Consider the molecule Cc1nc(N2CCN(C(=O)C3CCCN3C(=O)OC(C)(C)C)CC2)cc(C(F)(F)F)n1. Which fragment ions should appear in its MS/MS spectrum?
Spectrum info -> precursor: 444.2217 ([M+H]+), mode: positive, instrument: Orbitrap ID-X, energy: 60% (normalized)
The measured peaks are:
tall (>30%): 70.065
medium (5-30%): 204.074	247.116
